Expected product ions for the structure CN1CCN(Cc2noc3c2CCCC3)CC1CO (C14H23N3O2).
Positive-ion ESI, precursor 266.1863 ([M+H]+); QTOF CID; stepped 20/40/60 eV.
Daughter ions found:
TALL: [266.1869]
MEDIUM: [97.0769; 98.0843; 100.0763; 112.1003; 113.1077; 128.0953; 143.1189; 248.1761]
SHORT: [111.0923; 125.1081; 191.1191]
